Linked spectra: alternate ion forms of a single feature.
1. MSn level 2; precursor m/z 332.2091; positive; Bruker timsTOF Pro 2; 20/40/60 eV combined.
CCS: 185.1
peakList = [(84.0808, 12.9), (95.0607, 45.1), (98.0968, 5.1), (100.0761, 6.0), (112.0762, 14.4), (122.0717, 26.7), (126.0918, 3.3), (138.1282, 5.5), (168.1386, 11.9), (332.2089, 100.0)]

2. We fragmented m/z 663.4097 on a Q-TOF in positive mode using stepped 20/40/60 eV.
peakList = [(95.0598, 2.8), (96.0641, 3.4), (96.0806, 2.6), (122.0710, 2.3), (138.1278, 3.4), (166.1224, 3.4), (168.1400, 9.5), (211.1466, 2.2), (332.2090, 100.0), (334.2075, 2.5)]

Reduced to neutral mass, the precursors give 331.2018 from 332.2091 as [M+H]+; 331.2012 from 663.4097 as [2M+H]+.
What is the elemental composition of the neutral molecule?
C17H25N5O2
Major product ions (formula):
from the [2M+H]+ precursor, 332.2090 C17H26N5O2+, 168.1400 C10H18NO+, 166.1224 C10H16NO+, 138.1278 C9H16N+
Annotated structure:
C1CCCN(C(CC(C)C)c2nc(Cc3cncn3C)no2)C1=O
Identified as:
1-(3-methyl-1-{3-[(1-methyl-1H-imidazol-5-yl)methyl]-1,2,4-oxadiazol-5-yl}butyl)piperidin-2-one
